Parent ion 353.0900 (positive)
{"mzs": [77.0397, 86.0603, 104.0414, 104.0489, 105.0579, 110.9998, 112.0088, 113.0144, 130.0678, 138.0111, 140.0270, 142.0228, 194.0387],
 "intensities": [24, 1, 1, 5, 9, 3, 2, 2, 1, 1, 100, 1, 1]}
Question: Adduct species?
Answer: [M+H]+
Question: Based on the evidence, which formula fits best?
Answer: C16H17ClN2O5
Question: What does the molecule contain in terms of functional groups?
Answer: carboxylic acid, amide, lactam, benzene ring, morpholine, aryl chloride
Question: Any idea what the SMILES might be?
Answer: O=C(O)C1CN(C(=O)C2CC(=O)N(c3ccccc3Cl)C2)CCO1
Question: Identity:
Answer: 4-[1-(2-chlorophenyl)-5-oxopyrrolidine-3-carbonyl]morpholine-2-carboxylic acid
Question: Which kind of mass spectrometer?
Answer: Bruker timsTOF Pro 2
Question: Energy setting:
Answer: 60 eV
Question: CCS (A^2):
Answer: 177.2
